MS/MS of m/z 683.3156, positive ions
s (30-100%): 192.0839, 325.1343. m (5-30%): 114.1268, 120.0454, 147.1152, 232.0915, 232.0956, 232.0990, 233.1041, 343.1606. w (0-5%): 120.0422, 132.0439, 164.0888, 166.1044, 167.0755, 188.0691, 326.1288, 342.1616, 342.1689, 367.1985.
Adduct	[2M+H]+
Neutral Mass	341.1540
Formula	C19H20FN3O2
Smiles	Cc1c(NC(=O)c2ccc(N3CCCC3)c(F)c2)cccc1C(N)=O
Instrument	Bruker timsTOF Pro 2
Collision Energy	60 eV
Ccs	267.0
